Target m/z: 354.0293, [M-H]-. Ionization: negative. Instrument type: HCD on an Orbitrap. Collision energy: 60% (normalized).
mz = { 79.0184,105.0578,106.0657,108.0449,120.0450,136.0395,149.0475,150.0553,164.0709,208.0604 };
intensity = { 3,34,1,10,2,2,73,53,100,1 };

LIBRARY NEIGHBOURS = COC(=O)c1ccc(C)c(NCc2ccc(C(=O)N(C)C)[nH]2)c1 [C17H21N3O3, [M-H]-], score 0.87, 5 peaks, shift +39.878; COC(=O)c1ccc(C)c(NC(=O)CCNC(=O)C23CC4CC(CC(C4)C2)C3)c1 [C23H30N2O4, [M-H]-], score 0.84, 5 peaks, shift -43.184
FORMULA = C16H15Cl2NO4
FRAGMENTS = 164.0709 C9H10NO2-; 150.0553 C8H8NO2-; 149.0475 C8H7NO2-; 108.0449 C6H6NO-; 105.0578 C7H7N-
RDBE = 9
NAME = 4-(2,3-Dichlorophenyl)-5-(methoxycarbonyl)-2,6-dimethyl-1,4-dihydropyridine-3-carboxylic acid
SMILES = COC(=O)C1=C(C)NC(C)=C(C(=O)O)C1c1cccc(Cl)c1Cl
